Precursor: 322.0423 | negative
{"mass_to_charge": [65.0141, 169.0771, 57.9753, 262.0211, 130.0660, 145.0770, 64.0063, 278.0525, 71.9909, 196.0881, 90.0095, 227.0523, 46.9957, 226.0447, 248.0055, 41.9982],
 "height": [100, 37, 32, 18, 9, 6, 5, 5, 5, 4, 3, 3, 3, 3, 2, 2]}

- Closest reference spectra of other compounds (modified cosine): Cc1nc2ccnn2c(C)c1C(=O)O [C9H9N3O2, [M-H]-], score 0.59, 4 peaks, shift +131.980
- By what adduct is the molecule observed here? [M-H]-
- Which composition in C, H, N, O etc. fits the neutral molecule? C14H14ClN3O2S
- Annotate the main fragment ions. 278.0525 C13H13ClN3S-, 262.0211 C12H9ClN3S-, 196.0881 C12H10N3-, 90.0095 C4N3-, 46.9957 CH3S-
- Class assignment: Thioethers / Aryl thioethers
- In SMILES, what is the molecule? Cc1cccc(Nc2cc(Cl)nc(SCC(=O)O)n2)c1C
- Which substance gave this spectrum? Pirinixic acid
- MS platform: Orbitrap ID-X
- Collision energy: 60% (normalized)
